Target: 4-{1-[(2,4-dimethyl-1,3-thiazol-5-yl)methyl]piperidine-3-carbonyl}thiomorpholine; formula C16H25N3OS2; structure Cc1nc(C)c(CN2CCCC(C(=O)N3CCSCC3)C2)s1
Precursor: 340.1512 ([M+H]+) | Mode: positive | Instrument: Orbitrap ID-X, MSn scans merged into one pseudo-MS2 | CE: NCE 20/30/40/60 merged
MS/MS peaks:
126.0370 (100, C6H8NS+), 215.1214 (63, C10H19N2OS+), 340.1511 (56, C16H26N3OS2+), 84.0807 (43, C5H10N+), 44.9793 (43, CHS+), 85.0104 (41, C4H5S+), 112.0756 (18, C6H10NO+), 104.0528 (16, C4H10NS+)
